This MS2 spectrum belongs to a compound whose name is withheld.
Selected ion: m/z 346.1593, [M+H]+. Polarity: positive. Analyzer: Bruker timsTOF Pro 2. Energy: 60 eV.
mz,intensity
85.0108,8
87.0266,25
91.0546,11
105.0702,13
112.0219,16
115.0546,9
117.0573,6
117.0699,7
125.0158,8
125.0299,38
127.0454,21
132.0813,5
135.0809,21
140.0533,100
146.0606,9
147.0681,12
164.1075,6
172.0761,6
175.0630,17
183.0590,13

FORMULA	C18H23N3O2S
RDBE	9
GROUPS	methoxy, urea, benzene ring, thiazole
SMILES	CCc1cnc(CCNC(=O)N2CCc3c(cccc3OC)C2)s1
